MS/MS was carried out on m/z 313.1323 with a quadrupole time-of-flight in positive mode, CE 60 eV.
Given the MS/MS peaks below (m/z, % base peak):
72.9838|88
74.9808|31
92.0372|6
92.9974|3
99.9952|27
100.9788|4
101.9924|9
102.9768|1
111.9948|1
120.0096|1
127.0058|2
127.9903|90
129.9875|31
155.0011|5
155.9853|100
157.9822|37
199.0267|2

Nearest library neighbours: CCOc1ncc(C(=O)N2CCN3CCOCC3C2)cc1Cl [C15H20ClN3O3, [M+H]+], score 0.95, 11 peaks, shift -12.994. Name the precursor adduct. [M+H]+. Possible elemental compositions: C15H21ClN2O3 (+3.1 ppm), C9H22ClN6O2P (+6.4 ppm), C9H19F2N6O2P (-8.0 ppm); 43 CHNOPSFCl formulas within 10 ppm. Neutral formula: C15H21ClN2O3. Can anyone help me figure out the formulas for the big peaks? 155.9853 C6H3ClNO2+; 155.0011 C6H4ClN2O+; 127.9903 C5H3ClNO+; 99.9952 C4H3ClN+. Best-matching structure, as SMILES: c1c(C(=O)N2CCOCC2(C)C)cnc(OC(C)C)c1Cl.
